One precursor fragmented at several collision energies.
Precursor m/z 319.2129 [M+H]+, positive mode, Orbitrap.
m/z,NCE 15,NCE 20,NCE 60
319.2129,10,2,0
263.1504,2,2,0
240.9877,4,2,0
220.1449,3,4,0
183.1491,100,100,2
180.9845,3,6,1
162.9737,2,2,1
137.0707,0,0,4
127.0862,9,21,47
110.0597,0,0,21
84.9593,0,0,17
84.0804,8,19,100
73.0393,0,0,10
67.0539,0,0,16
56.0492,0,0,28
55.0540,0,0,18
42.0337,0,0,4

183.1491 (C10H19N2O+) rules the low-energy spectrum, and 84.0804 (C5H10N+) rules the high-energy one.
FORMULA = C17H26N4O2
SMILES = CC(C)(C)NC(=O)N1CCC(COc2ccc(C3CC3)nn2)C1
NAME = N-tert-butyl-3-{[(6-cyclopropylpyridazin-3-yl)oxy]methyl}pyrrolidine-1-carboxamide
